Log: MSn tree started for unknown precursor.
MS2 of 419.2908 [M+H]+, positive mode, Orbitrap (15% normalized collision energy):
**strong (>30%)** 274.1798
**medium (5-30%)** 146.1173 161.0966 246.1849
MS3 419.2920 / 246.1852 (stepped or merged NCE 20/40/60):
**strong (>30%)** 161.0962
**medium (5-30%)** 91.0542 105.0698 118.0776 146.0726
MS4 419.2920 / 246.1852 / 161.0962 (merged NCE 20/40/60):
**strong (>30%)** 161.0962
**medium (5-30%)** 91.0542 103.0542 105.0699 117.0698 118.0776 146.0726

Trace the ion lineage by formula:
C24H39N2O4+, minus C8H15NO3 gives C16H24NO+, minus C5H11N gives C11H13O+
Question: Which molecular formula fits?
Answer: C24H38N2O4
Question: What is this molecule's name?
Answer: methyl N-((4-tert-butylphenyl)carbonyl)leucylleucinate
Question: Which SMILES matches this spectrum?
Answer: COC(=O)C(CC(C)C)NC(=O)C(CC(C)C)NC(=O)c1ccc(C(C)(C)C)cc1
